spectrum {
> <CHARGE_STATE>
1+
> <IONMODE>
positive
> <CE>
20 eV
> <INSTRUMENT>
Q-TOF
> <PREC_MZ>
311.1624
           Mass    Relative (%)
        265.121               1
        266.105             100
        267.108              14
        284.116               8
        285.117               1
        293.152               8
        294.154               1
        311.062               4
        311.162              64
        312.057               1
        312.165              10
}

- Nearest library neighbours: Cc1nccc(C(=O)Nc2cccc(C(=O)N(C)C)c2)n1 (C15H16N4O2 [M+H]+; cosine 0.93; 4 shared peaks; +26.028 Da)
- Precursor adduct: [M+H]+
- Composition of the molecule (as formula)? C16H18N6O
- Label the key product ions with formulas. 293.152 C16H17N6+, 266.105 C14H12N5O+
- Putative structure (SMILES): CCNC(=O)c1cccc(CNc2ccc3nc(C)nn3n2)c1
